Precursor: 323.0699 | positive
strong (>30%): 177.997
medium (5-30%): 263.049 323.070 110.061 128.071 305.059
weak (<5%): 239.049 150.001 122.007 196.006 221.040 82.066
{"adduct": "[M+H]+", "candidate_formulas": "C14H14N2O5S (+0.9 ppm), C11H16Cl2N4O3 (+8.3 ppm), C10H10N8O3S (+9.2 ppm); 97 CHNOPSFCl formulas within 10 ppm", "formula": "C14H14N2O5S", "neutral_losses": "C2H4O2 (acetic acid) to 263.049", "groups": "carboxylic acid; amide; morpholine; thiophene", "smiles": "O=C(O)CC1CN(C(=O)c2ncoc2-c2cccs2)CCO1", "instrument": "Bruker timsTOF Pro 2", "collision_energy": "20 eV", "ccs": "165.3"}
